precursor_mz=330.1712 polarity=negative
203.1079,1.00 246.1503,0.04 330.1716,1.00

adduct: [M-H]-
candidate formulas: C10H27FN5O4P (0.0 ppm), C19H25NO4 (+0.4 ppm), C15H21N7O2 (+8.5 ppm); 28 CHNOPSFCl formulas within 10 ppm
formula: C19H25NO4
groups: carboxylic acid; amide; benzene ring; morpholine
smiles: C(C(=O)O)C1CN(C(=O)C2CCC(c3ccccc3)CC2)CCO1
instrument: Bruker timsTOF Pro 2
collision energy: 20 eV
ccs: 186.8
